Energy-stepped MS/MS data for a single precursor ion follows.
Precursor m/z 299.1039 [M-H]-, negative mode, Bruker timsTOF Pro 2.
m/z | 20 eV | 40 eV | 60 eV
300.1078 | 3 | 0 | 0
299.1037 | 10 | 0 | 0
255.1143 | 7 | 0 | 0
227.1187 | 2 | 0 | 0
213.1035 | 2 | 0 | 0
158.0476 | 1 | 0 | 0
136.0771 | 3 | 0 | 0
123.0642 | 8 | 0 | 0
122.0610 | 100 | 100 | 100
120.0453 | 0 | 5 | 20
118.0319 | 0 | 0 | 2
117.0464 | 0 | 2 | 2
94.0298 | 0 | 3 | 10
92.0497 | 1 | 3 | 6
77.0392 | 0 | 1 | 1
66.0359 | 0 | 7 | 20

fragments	122.0610 C7H8NO-; 120.0453 C7H6NO-; 94.0298 C5H4NO-; 66.0359 C4H4N-
formula	C16H16N2O4
smiles	O=C(O)CN(C(=O)c1noc2c1CCCC2)c1ccccc1
